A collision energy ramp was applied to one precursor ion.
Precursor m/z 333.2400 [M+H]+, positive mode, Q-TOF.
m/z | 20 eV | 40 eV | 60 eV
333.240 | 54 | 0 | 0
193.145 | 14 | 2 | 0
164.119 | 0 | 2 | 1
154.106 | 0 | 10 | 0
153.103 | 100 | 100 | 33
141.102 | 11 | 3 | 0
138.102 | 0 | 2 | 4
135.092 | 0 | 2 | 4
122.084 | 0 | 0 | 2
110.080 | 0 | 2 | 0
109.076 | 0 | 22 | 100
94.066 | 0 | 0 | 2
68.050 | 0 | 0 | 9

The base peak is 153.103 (C8H13N2O+) when the collision energy is low and 109.076 (C6H9N2+) when it is high.
Q: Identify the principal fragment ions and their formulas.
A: 193.145 C10H17N4+, 153.103 C8H13N2O+, 141.102 C7H13N2O+, 109.076 C6H9N2+
Q: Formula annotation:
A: C17H28N6O
Q: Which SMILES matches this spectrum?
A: Cc1nn(CCO)c(C)c1CNC1CCc2nc(C(C)C)nn2C1
